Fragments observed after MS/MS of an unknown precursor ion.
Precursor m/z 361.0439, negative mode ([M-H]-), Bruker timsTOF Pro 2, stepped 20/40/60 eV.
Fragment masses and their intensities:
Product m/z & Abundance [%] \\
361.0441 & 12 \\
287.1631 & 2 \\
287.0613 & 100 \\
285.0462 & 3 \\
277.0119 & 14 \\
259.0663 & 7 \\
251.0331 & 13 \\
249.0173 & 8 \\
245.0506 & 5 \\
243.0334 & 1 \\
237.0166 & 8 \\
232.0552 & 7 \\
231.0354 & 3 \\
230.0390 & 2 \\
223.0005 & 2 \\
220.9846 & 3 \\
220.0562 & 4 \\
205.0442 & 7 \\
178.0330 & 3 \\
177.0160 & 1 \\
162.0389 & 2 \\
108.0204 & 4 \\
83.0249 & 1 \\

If [M-H]- is correct, the neutral compound is 361.0439 + 1.0073 = 362.0512 Da.
With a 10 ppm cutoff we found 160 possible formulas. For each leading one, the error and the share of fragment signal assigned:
C13H14ClF2N4O2P +0.2 ppm, 99%
C14H14Cl2F2N4O -0.3 ppm, 98%
C13H8F2N8OS +0.5 ppm, 99%
C9H13F3N4O6S +1.1 ppm, 98%
C15H14N4O3S2 +1.2 ppm, 99%
Tie-break: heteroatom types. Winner C15H14N4O3S2 (+1.2 ppm, RDBE 11); runner-up C13H8F2N8OS needs more element kinds.
Working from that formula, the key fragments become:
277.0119 C12H9N2O2S2-, loss of C3H4N2O
251.0331 C11H11N2OS2-, loss of C4H2N2O2
249.0173 C11H9N2OS2-, loss of C4H4N2O2
237.0166 C10H9N2OS2-, loss of C5H4N2O2
220.9846 C9H5N2OS2-, loss of C6H8N2O2
205.0442 C10H9N2OS-, loss of C5H4N2O2S
Substructures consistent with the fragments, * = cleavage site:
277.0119 *C(=O)CSc1nc2sc3c(c2c(=O)[nH]1)CCCC3
251.0331 *CSc1nc2sc3c(c2c(=O)[nH]1)CCCC3
249.0173 *CSc1nc2sc3c(c2c(=O)[nH]1)CCCC3
237.0166 *Sc1nc2sc3c(c2c(=O)[nH]1)CCCC3
Verdict: O=C(CSc1nc2sc3c(c2c(=O)[nH]1)CCCC3)Nc1ccon1 (formula C15H14N4O3S2).
